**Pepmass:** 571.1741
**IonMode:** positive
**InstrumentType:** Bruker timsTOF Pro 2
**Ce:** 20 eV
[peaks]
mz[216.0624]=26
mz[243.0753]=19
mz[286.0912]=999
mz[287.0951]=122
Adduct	[2M+H]+
Formula	C11H10F3N5O
